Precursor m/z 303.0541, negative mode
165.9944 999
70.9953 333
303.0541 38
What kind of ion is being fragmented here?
[M-H]-
Which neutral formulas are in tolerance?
C11H11F3N4OS (+2.7 ppm), C12H20Cl2F2S (-5.6 ppm), C7H18FN4O2PS2 (+6.9 ppm), C13H10ClFN6 (-8.5 ppm); 66 CHNOPSFCl formulas within 10 ppm
Formula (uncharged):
C11H11F3N4OS
double_bond_equivalents:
7
What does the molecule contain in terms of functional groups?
amide, pyrazole, thiazole, trifluoromethyl
Propose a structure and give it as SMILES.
Cn1nccc1CNC(=O)c1sc(C(F)(F)F)nc1C
MS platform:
Bruker timsTOF Pro 2
Collision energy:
20/40/60 eV combined
Collision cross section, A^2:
163.1
